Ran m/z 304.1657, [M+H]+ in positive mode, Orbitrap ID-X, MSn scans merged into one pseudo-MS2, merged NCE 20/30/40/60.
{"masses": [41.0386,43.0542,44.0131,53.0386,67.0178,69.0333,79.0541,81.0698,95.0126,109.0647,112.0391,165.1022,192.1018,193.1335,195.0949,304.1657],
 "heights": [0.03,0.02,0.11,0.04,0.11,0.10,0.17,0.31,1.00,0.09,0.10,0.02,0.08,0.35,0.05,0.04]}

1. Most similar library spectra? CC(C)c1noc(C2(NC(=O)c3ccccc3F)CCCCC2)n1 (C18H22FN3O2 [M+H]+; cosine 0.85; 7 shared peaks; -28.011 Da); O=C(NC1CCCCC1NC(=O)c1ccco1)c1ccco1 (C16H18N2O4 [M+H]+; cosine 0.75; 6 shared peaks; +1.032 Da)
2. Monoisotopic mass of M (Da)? 303.1583
3. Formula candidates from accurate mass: C16H21N3O3 (+0.4 ppm), C8H23ClFN7O2 (-0.5 ppm), C14H23F2N3S (+1.1 ppm), C12H25F3NO2P (+3.0 ppm), C11H22ClN7O (+3.3 ppm); 11 CHNOPSFCl formulas within 5 ppm
4. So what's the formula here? C16H21N3O3
5. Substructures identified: amide, furan
6. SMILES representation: CC(C)c1noc(C2(NC(=O)c3ccoc3)CCCCC2)n1
7. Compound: N-{1-[3-(PROPAN-2-YL)-1,2,4-OXADIAZOL-5-YL]CYCLOHEXYL}FURAN-3-CARBOXAMIDE
